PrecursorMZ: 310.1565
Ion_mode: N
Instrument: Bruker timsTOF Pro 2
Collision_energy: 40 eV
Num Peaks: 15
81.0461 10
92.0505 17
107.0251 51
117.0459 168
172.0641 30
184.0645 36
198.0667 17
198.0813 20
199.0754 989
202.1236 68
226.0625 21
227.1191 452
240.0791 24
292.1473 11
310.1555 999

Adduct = [M-H]-
Neutral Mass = 311.1634
Formula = C18H21N3O2
Fragments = 202.1236 C13H16NO-, 184.0645 C11H8N2O-, 107.0251 C5H3N2O-
Smiles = Cc1cc(=O)[nH]c(-c2ccc(NC(=O)CC3CCCC3)cc2)n1
